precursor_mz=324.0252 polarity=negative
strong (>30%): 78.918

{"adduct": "[M-H]-", "neutral_mass": "325.0314", "formula": "C14H16BrNO3", "precursor_ion": "C14H15BrNO3-", "fragments": "78.918 Br-", "smiles": "CCN(CC1CC1)C(=O)c1cc(Br)cc(C(=O)O)c1", "instrument": "Bruker timsTOF Pro 2", "collision_energy": "60 eV", "ccs": "236.8"}
